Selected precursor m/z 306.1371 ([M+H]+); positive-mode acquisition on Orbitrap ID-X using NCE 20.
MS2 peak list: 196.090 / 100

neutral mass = 305.1310
candidate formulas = C8H22Cl2FN7 (+0.2 ppm), C9H19F4N5S (+0.3 ppm), C14H19N5OS (-4.0 ppm), C14H24FNOS2 (+4.9 ppm); 15 CHNOPSFCl formulas within 5 ppm
formula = C14H19N5OS
fragments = 196.090 C9H14N3S+
smiles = C1CN(c2nc(C)ns2)CCC1COc1ccc(C)nn1
